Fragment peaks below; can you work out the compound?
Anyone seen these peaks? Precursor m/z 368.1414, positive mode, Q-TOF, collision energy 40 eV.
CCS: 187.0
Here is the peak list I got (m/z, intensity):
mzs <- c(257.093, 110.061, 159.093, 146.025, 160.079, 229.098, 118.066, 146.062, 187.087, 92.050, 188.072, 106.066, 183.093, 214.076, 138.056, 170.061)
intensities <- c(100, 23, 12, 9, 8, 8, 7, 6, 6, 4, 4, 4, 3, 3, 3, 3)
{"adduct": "[M+H]+", "neutral_mass": "367.1332", "precursor_ion": "C20H19FN3O3+", "fragments": "257.093 C14H13N2O3+; 110.061 C6H8NO+; 92.050 C6H6N+", "formula": "C20H18FN3O3", "rdbe": "13", "smiles": "Cc1noc(C)c1CC(=O)Nc1cccc(C(=O)Nc2cccc(F)c2)c1", "name": "3-[2-(3,5-dimethyl-1,2-oxazol-4-yl)acetamido]-N-(3-fluorophenyl)benzamide"}
